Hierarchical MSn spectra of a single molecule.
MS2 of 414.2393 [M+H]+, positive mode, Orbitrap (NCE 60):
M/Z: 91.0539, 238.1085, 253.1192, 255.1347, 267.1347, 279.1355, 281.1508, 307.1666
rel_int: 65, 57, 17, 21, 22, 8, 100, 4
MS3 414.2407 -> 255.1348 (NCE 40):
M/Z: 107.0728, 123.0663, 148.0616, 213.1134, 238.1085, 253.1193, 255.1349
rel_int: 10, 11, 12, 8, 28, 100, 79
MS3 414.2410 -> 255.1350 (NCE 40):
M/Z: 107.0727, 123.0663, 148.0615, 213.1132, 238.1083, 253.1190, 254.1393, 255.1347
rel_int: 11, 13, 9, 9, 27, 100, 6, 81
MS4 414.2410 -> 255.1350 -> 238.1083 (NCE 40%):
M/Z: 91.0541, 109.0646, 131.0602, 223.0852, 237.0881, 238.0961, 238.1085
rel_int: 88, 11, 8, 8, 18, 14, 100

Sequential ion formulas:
C24H28N7+ -(C11H13N)-> C13H15N6+ -(H3N)-> C13H12N5+
Q: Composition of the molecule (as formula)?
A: C24H27N7
Q: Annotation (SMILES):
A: Cc1ccc(Nc2nc(N3CCN(Cc4ccccc4)CC3)nc3c2cnn3C)cc1
